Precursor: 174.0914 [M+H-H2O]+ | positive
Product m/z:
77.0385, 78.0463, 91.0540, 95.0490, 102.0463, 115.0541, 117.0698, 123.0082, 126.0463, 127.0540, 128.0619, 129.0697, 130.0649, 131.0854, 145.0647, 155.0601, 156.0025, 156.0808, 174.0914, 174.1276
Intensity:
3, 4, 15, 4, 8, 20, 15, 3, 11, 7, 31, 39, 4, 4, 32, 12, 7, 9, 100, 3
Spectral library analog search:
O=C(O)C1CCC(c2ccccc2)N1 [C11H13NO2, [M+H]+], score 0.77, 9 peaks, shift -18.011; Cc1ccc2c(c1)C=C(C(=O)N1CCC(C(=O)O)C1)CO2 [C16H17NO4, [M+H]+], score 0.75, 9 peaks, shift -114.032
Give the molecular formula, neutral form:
C11H13NO2
Write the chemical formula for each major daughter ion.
145.0647 C10H9O+; 129.0697 C10H9+; 128.0619 C10H8+
Identify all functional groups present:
carboxylic acid, secondary amine, benzene ring, pyrrolidine
Chemical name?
(3S,4R)-4-phenylpyrrolidine-3-carboxylic acid
Structure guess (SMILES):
O=C(O)C1CNCC1c1ccccc1
Instrument:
Orbitrap ID-X, MSn scans merged into one pseudo-MS2
Energy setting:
NCE 15/20/30/40/60 merged
